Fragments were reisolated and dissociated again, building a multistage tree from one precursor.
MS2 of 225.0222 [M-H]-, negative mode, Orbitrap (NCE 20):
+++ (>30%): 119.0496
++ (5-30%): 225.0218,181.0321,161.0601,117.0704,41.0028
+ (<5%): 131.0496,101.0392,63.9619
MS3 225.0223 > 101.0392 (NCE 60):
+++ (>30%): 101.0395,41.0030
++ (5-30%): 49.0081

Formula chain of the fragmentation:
C10H9O4S- -(C2H4O4S)-> C8H5-
- Suggest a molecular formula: C10H10O4S
- SMILES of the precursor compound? O=C(O)CC1CS(=O)(=O)c2ccccc21
